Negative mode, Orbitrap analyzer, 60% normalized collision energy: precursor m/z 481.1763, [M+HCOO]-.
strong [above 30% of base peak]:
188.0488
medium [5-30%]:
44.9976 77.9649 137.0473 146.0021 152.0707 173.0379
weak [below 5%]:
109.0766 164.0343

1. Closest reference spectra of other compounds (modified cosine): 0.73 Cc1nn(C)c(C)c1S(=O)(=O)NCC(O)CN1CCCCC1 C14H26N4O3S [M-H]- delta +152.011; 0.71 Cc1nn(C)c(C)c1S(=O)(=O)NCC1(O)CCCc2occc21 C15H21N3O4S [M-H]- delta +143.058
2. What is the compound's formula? C20H28N4O5S
3. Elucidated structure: c1(OC)cc(NC(=O)C2CCN(S(=O)(=O)c3cn(C(C)C)cn3)CC2)cc(OC)c1
4. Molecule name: N-(3,5-DIMETHOXYPHENYL)-1-{[1-(PROPAN-2-YL)-1H-IMIDAZOL-4-YL]SULFONYL}PIPERIDINE-4-CARBOXAMIDE
